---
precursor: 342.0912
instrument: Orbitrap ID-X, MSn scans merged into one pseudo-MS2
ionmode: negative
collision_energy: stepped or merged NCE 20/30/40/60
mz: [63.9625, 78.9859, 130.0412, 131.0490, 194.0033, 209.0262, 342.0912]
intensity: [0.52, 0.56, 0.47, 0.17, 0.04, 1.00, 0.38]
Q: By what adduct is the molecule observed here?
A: [M-H]-
Q: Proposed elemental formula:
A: C17H17N3O3S
Q: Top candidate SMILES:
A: CC(c1ccccc1)c1nc(-c2ccc(NS(C)(=O)=O)cc2)no1
